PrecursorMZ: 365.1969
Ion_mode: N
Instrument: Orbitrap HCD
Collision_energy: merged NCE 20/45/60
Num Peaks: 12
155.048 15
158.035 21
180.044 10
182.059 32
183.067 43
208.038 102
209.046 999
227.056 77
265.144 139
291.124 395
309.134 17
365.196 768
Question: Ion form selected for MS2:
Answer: [M-H]-
Question: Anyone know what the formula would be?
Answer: C21H26N4O2
Question: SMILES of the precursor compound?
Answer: CCC(C)OC(=O)c1c(N)n(C2CCCCC2)c2nc3ccccc3nc12
